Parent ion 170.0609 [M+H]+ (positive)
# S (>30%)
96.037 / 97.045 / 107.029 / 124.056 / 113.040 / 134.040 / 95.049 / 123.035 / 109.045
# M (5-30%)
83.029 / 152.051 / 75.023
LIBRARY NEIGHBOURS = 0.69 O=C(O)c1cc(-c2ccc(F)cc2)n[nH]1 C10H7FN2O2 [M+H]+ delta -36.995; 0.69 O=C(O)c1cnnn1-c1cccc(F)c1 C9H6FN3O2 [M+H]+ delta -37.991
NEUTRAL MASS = 169.0539
CANDIDATE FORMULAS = C8H8FNO2 (-1.7 ppm), C3H9ClFN5 (+3.4 ppm)
FORMULA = C8H8FNO2
FRAGMENTS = 107.029 C7H4F+; 97.045 C6H6F+; 96.037 C6H5F+
GROUPS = carboxylic acid, aniline nitrogen, benzene ring, aryl fluoride
SMILES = CNc1ccc(F)cc1C(=O)O
INSTRUMENT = Orbitrap ID-X
COLLISION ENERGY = NCE 60%
